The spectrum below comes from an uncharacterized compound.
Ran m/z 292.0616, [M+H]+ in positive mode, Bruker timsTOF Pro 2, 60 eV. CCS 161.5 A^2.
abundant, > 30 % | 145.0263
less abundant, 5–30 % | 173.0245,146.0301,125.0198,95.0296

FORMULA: C12H12F3NO2S
SMILES: O=C(c1ccc(C(F)(F)F)cc1)N1CCS(=O)CC1
